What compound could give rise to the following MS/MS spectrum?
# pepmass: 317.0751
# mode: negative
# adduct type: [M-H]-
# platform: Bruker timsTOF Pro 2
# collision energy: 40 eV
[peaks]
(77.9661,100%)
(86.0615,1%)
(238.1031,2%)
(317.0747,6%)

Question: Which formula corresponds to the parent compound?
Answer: C11H18N4O3S2
Question: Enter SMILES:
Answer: CC(C)C(=O)N1CCN(c2ncc(S(N)(=O)=O)s2)CC1
Question: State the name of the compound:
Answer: 2-[4-(2-methylpropanoyl)piperazin-1-yl]-1,3-thiazole-5-sulfonamide
